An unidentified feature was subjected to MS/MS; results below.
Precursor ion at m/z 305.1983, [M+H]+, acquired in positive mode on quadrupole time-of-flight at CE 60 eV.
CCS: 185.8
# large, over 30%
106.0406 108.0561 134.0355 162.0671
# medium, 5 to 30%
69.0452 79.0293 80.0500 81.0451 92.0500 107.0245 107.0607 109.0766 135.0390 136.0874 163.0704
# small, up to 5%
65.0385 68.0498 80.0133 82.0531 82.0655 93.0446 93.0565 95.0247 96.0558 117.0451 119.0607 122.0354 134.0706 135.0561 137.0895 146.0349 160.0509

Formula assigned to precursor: C16H25N4O2+. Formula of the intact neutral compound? C16H24N4O2. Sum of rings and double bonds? 7. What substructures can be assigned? urea, pyrimidine. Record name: 1-(2-cyclopropylpyrimidin-5-yl)-3-(2,2,5,5-tetramethyloxolan-3-yl)urea. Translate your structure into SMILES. CC1(C)CC(NC(=O)Nc2cnc(C3CC3)nc2)C(C)(C)O1.
